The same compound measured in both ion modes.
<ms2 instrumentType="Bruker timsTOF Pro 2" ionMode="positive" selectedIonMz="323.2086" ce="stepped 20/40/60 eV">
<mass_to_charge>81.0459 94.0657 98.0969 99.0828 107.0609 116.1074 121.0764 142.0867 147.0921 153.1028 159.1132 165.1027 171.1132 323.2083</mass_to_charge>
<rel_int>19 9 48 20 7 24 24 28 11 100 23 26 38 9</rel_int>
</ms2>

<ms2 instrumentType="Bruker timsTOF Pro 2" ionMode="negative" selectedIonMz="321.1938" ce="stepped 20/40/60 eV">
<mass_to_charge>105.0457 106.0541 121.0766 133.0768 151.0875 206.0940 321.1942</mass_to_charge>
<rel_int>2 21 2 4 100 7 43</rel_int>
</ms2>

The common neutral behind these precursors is 322.2013 from 323.2086 as [M+H]+; 322.2011 from 321.1938 as [M-H]-.
Anyone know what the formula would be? C16H26N4O3. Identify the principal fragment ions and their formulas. from the [M-H]- precursor, 206.0940 C10H12N3O2-; 151.0875 C8H11N2O-; 133.0768 C8H9N2-; 106.0541 C6H6N2-. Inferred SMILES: CC1C(O)CCCN1C(=O)NCC1CCCOC1c1cn[nH]c1. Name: rac-3-hydroxy-2-methyl-N-{[(2R,3S)-2-(1H-pyrazol-4-yl)oxan-3-yl]methyl}piperidine-1-carboxamide.
